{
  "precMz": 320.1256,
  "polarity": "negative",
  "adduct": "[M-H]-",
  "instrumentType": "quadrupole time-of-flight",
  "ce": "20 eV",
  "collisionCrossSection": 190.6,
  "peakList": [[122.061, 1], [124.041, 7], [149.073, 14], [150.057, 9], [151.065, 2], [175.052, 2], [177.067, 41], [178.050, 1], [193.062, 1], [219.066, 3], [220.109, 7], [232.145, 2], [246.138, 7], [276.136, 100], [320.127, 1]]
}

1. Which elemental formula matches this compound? C15H19N3O5
2. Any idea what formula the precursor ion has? C15H18N3O5-
3. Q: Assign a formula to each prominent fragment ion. 276.136 C14H18N3O3-; 177.067 C9H9N2O2-; 150.057 C8H8NO2-; 149.073 C8H9N2O-; 124.041 C6H6NO2-
4. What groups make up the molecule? carboxylic acid; amide; furan
5. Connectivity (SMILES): Cc1cc(C(=O)NC(C)c2nc(C(C)(C)C)no2)oc1C(=O)O
